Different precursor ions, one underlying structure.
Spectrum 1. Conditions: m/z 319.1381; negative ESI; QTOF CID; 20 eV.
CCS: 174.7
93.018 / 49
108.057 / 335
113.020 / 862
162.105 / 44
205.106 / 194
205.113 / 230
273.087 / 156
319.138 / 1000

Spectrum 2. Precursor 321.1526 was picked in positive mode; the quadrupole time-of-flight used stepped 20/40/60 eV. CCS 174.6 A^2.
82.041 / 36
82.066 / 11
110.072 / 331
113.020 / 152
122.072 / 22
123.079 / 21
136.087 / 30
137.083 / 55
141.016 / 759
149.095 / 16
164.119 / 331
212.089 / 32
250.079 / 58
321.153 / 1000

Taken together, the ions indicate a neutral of 320.1454 from 319.1381 as [M-H]-; 320.1453 from 321.1526 as [M+H]+.
formula	C16H18F2N4O
fragments	from the [M-H]- precursor, 113.020 C6H3F2-; 108.057 C5H6N3-
smiles	CC(C)C(NC(=O)c1cc(F)ccc1F)c1nnc2n1CCC2
